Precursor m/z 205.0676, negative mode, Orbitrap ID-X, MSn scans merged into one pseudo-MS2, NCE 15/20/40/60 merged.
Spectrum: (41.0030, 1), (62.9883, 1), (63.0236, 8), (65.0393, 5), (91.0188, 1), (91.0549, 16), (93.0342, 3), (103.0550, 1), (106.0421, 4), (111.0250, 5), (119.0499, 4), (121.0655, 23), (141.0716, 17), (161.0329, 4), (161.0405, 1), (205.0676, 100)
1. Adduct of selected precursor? [M-H]-
2. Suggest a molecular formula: C9H12F2O3
3. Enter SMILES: O=C(O)C1(C2CCOCC2)CC1(F)F
